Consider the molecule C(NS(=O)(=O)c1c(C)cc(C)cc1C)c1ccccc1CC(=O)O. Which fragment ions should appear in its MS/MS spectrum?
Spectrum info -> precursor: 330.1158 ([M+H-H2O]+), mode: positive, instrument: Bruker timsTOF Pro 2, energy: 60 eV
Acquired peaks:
- 74.0174;3.3%
- 77.0399;24.5%
- 78.0475;20.0%
- 79.0570;4.8%
- 91.0548;100.0%
- 92.0637;3.2%
- 93.0698;22.2%
- 102.0490;7.0%
- 103.0547;24.4%
- 104.0623;26.9%
- 107.0581;3.6%
- 115.0552;23.2%
- 117.0710;28.2%
- 119.0864;66.6%
CCS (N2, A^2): 178.2
